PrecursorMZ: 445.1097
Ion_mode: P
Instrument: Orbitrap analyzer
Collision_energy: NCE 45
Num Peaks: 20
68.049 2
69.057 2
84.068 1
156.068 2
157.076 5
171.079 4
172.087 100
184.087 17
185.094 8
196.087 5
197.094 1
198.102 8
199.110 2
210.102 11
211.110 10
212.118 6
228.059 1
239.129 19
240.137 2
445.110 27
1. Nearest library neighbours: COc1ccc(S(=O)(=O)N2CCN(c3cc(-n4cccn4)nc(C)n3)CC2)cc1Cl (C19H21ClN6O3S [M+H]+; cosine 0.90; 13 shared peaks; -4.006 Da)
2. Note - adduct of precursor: [M+H]+
3. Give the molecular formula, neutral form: C21H21ClN4O3S
4. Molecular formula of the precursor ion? C21H22ClN4O3S+
5. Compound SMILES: COc1ccc(Cl)cc1S(=O)(=O)N1CCN(c2ccc(-c3ccccc3)nn2)CC1
